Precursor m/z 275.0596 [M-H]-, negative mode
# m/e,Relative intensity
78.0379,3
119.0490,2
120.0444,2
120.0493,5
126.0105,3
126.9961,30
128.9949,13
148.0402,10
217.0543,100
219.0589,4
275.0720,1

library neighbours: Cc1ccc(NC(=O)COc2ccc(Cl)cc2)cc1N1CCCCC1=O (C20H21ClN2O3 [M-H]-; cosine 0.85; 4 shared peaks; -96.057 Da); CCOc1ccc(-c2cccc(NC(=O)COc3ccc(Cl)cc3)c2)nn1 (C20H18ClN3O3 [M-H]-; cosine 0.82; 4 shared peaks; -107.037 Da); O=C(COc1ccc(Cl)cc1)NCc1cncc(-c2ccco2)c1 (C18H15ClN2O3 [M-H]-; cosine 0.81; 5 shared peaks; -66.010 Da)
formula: C14H13ClN2O2
fragments: 148.0402 C8H6NO2-, 126.9961 C6H4ClO-
smiles: O=C(COc1ccc(Cl)cc1)NCc1cccnc1
instrument: Bruker timsTOF Pro 2
collision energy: 20 eV
ccs: 162.5
